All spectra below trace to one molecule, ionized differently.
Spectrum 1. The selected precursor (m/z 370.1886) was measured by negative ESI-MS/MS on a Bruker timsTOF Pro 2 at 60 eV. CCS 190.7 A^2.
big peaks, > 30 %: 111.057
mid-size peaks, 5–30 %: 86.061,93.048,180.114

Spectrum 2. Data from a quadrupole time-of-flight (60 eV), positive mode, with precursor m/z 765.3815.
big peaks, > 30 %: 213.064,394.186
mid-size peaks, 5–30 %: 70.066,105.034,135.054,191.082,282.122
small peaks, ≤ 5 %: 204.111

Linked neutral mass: 371.1959 from 370.1886 as [M-H]-, 371.1961 from 765.3815 as [2M+Na]+
{"formula": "C19H25N5O3", "fragments": "from the [M-H]- precursor, 180.114 C9H14N3O-; 111.057 C5H7N2O-; 93.048 C5H5N2-; 86.061 C4H8NO-", "name": "N-[2-({2-[5-(propan-2-yl)-1,2,4-oxadiazol-3-yl]pyrrolidine-1-carbonyl}amino)ethyl]benzamide", "smiles": "CC(C)c1nc(C2CCCN2C(=O)NCCNC(=O)c2ccccc2)no1"}
